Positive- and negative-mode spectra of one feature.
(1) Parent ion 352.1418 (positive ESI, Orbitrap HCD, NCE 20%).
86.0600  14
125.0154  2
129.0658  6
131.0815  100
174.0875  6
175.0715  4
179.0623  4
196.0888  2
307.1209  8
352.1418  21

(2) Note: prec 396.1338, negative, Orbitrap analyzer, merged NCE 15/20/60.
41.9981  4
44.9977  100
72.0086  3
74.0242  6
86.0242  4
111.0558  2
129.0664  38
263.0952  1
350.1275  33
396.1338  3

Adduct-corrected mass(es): 351.1345 from 352.1418 as [M+H]+, 351.1356 from 396.1338 as [M+HCOO]-.
{"formula": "C17H22ClN3O3", "fragments": "from the [M+HCOO]- precursor, 350.1275 C17H21ClN3O3-, 129.0664 C5H9N2O2-, 86.0242 C3H4NO2-, 74.0242 C2H4NO2-, 41.9981 CNO-", "smiles": "C1CN(C(=O)NCC2(c3ccc(Cl)cc3)CCC2)CC(C(N)=O)O1"}
